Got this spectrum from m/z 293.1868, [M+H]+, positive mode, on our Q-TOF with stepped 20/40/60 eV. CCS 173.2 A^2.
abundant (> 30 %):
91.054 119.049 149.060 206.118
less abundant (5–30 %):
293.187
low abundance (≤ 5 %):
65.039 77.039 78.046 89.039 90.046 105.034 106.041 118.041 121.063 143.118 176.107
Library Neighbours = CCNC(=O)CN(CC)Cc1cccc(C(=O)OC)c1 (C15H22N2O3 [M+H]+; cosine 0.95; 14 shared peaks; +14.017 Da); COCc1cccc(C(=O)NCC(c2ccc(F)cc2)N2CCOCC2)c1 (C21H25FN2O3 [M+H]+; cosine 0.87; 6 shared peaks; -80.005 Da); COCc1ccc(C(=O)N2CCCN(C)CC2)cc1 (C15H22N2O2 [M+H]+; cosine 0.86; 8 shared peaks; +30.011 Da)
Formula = C16H24N2O3
Precursor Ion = C16H25N2O3+
Name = methyl 3-{[ethyl({[(propan-2-yl)carbamoyl]methyl})amino]methyl}benzoate
Smiles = CCN(CC(=O)NC(C)C)Cc1cccc(C(=O)OC)c1
